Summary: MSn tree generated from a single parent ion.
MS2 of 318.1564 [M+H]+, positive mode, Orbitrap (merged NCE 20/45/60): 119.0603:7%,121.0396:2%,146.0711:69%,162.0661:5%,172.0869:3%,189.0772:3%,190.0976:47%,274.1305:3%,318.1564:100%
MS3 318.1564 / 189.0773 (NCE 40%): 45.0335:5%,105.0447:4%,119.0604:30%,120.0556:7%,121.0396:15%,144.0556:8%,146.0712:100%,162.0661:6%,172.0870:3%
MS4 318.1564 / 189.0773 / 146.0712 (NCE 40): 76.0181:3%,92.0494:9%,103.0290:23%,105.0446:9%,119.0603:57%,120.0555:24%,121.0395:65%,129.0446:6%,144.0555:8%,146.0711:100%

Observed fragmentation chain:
C15H20N5O3+, minus C6H11NO2 gives C9H9N4O+, minus CHNO gives C8H8N3+
Question: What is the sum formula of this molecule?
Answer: C15H19N5O3
Question: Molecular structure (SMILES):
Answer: CC(C)NC(=O)c1nc(-c2ccnc(N3CCOCC3)c2)no1
Question: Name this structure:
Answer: 3-[2-(MORPHOLIN-4-YL)PYRIDIN-4-YL]-N-(PROPAN-2-YL)-1,2,4-OXADIAZOLE-5-CARBOXAMIDE
